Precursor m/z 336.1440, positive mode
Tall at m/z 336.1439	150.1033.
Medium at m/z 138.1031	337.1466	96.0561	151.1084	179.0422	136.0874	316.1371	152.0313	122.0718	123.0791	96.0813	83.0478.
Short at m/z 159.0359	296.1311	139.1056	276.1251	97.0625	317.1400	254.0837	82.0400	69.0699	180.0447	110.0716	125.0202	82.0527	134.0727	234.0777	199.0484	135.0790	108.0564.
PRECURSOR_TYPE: [M+H]+
So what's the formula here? C16H16F3N5
How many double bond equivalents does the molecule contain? 10
Canonical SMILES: N#Cc1cc(NCc2nnc3n2CCCCC3)ccc1C(F)(F)F
MS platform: Bruker timsTOF Pro 2
Collision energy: stepped 20/40/60 eV
Collision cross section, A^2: 175.4
